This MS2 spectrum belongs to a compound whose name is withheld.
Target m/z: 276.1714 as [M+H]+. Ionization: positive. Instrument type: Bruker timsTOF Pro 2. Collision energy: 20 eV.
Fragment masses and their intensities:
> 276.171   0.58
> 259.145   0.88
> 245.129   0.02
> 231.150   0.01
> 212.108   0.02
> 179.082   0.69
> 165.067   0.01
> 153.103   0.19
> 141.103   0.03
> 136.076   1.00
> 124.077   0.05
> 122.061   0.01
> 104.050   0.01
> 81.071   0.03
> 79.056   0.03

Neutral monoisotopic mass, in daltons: 275.1634
Formula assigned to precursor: C15H22N3O2+
Dominant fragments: 259.145 C15H19N2O2+, 179.082 C9H11N2O2+, 136.076 C8H10NO+
The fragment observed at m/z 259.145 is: C15H19N2O2+
Losses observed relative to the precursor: H3N (ammonia) to 259.145
Which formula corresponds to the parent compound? C15H21N3O2
How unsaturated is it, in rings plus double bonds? 7
Substructures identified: amide; methoxy; primary amine; pyridine
Identify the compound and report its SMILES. COc1cc(CCNC(=O)C2CC(N)C3CC23)ccn1
